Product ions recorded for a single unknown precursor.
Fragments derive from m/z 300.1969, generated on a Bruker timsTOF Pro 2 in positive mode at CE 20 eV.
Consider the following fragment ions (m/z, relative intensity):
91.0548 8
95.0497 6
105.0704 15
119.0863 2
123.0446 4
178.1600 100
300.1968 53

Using [M+H]+, the arithmetic 300.1969 - 1.0073 gives 299.1896 Da for M.
For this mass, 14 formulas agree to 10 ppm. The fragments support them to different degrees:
C16H26FNO3 -0.2 ppm, 100%
C19H25NO2 +3.7 ppm, 100%
C16H29NO2S -7.6 ppm, 100%
C12H22FN7O +8.8 ppm, 97%
Result: C19H25NO2 (+3.7 ppm, RDBE 8). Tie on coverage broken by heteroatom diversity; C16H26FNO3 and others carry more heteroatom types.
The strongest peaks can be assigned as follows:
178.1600 C12H20N+, loss of C7H6O2
123.0446 C7H7O2+, loss of C12H19N
105.0704 C8H9+, loss of C11H17NO2
95.0497 C6H7O+, loss of C13H19NO
91.0548 C7H7+, loss of C12H19NO2; benzyl/tropylium
Result: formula C19H25NO2, SMILES CC(C)C(CNC(=O)CCc1ccoc1)Cc1ccccc1
